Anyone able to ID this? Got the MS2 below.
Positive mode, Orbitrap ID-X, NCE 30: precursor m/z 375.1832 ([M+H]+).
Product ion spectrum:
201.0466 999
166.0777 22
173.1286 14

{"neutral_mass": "374.1761", "precursor_ion": "C21H28ClN2O2+", "fragments": "201.0466 C13H10Cl+", "formula": "C21H27ClN2O2", "rdbe": "9", "class": "Diphenylmethanes", "groups": "alcohol; tertiary amine; benzene ring; piperazine; aryl chloride", "smiles": "OCCOCCN1CCN(C(c2ccccc2)c2ccc(Cl)cc2)CC1", "name": "hydroxyzine"}
